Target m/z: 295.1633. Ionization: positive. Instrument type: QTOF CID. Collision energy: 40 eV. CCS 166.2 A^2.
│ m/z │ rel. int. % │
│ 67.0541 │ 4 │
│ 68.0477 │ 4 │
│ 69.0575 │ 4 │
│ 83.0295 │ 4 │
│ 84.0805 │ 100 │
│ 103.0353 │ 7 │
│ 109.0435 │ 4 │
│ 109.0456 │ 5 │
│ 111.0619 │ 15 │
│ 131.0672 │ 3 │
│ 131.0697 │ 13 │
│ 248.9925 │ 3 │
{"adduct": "[M+H]+", "formula": "C13H21F3N2O2", "rdbe": "3", "smiles": "C1C(NC(=O)NC(C2CCCC2)C(F)(F)F)CC1(C)O"}
